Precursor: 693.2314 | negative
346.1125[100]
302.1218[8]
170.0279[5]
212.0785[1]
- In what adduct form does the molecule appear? [2M-H]-
- How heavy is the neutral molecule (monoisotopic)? 347.1191
- Formula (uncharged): C18H21NO4S
- Annotated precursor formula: C36H41N2O8S2-
- Please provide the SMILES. c1(C)c(C)cc(C)c(C)c1S(=O)(=O)NCc1ccc(C(=O)O)cc1
- Proposed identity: 4-[(2,3,5,6-tetramethylbenzenesulfonamido)methyl]benzoic acid
- Instrument: Bruker timsTOF Pro 2
- CE: 40 eV
- CCS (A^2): 253.0
